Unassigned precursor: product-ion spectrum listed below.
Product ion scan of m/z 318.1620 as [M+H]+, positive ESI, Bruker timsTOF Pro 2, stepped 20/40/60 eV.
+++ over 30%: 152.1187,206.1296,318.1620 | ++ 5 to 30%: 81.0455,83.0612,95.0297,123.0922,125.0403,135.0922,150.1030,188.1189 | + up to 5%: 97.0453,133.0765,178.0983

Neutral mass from [M+H]+: 318.1620 - 1.0073 = 317.1547 Da.
Of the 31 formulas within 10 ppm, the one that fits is C17H20FN3O2 (+2.4 ppm, RDBE 9).
Peak-by-peak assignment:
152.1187 C8H14N3+, loss of C9H7FO2
150.1030 C8H12N3+, loss of C9H9FO2
135.0922 C8H11N2+, loss of C9H10FNO2
125.0403 C7H6FO+, loss of C10H15N3O
123.0922 C7H11N2+, loss of C10H10FNO2
95.0297 C6H4F+, loss of C11H17N3O2
83.0612 C4H7N2+, loss of C13H14FNO2
Substructures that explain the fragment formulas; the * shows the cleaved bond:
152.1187 *N1CCCC(c2ccn[nH]2)C1
150.1030 *N1CCCC(c2ccn[nH]2)C1
135.0922 *CCCC(C*)c1ccn[nH]1
125.0403 *COc1cccc(F)c1
Verdict: C(COc1cccc(F)c1)C(=O)N1CCCC(c2ccn[nH]2)C1 (formula C17H20FN3O2).
Remember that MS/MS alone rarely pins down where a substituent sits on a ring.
